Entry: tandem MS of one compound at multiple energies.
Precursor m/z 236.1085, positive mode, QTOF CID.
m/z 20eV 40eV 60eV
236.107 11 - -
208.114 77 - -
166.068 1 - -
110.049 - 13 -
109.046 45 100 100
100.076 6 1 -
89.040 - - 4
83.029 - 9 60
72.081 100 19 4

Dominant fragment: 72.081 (C4H10N+) at low energy, 109.046 (C7H6F+) at high energy.
ADDUCT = [M+H-NH3]+
FRAGMENTS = 208.114 C12H15FNO+; 109.046 C7H6F+; 72.081 C4H10N+
FORMULA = C13H17FN2O2
SMILES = NC(=O)C(C)(C)CNC(=O)Cc1cccc(F)c1
NAME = 3-[2-(3-fluorophenyl)acetamido]-2,2-dimethylpropanamide
